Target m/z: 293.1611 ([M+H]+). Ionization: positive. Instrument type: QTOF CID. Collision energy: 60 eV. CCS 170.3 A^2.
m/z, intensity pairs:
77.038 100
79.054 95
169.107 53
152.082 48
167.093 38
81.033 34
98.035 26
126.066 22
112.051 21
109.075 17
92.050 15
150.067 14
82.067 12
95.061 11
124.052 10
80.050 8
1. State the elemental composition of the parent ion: C14H21N4O3+
2. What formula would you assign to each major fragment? 169.107 C7H13N4O+, 167.093 C7H11N4O+, 152.082 C7H10N3O+, 126.066 C5H8N3O+, 98.035 C3H4N3O+, 81.033 C5H5O+, 79.054 C6H7+, 77.038 C6H5+
3. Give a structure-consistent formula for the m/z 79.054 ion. C6H7+
4. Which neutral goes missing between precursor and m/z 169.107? C7H8O2
5. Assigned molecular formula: C14H20N4O3
6. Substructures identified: amide; piperidine
7. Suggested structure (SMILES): O=C(C1CC2CCC1O2)N1CCC(c2n[nH]c(=O)[nH]2)CC1
